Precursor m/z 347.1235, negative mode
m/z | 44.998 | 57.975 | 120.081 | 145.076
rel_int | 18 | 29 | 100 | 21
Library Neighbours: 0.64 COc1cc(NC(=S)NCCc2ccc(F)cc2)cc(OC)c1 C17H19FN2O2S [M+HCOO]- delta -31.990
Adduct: [M+HCOO]-
Formula: C17H19FN2S
Precursor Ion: C18H20FN2O2S-
Groups: aniline nitrogen, benzene ring, aryl fluoride
Smiles: Cc1ccc(C)c(NC(=S)NCCc2ccc(F)cc2)c1
Instrument: Orbitrap ID-X
Collision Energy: NCE 60%
